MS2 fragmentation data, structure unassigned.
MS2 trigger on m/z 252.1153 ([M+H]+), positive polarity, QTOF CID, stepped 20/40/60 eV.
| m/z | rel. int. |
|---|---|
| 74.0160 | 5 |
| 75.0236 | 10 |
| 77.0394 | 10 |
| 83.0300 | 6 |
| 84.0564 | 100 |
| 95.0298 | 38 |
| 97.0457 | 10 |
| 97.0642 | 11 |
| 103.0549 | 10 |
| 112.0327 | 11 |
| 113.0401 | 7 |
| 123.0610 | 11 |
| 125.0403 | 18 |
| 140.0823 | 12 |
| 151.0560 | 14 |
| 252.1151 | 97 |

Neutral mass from [M+H]+: 252.1153 - 1.0073 = 251.1080 Da.
Considering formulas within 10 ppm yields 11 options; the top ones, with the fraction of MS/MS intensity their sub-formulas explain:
C13H18NO2P +2.0 ppm, 60%
C12H14FN3O2 +4.1 ppm, 100%
C12H17N3OS -4.8 ppm, 61%
C7H15ClFN7 +7.5 ppm, 75%
C15H13N3O +8.6 ppm, 72%
Note: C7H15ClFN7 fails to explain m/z 123.0610, but C12H14FN3O2 accounts for it as C8H8F+.
Taking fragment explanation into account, C12H14FN3O2 ranks highest (+4.1 ppm; RDBE 7).
Explained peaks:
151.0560 C9H8FO+, loss of C3H7N3O
140.0823 C6H10N3O+, loss of C6H5FO
125.0403 C7H6FO+, loss of C5H9N3O
123.0610 C8H8F+, loss of C4H7N3O2
97.0457 C6H6F+, loss of C6H9N3O2
95.0298 C6H4F+, loss of C6H11N3O2
84.0564 C3H6N3+, loss of C9H9FO2
Candidate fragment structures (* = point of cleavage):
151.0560 *CC(*)COc1ccc(F)cc1
140.0823 *CC(O)Cn1cc(C)nn1
125.0403 *COc1ccc(F)cc1
97.0457 *c1ccc(F)cc1
Matched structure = 1-(4-fluorophenoxy)-3-(4-methyl-1H-1,2,3-triazol-1-yl)propan-2-ol, C12H14FN3O2, Cc1cn(CC(O)COc2ccc(F)cc2)nn1
